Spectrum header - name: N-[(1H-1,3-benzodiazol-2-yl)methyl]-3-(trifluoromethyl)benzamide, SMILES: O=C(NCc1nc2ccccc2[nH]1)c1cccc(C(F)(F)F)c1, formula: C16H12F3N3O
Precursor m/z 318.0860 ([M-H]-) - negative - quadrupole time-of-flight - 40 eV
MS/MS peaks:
318.082/0.12
188.030/0.57
147.057/0.11
145.024/0.07
117.045/1.00
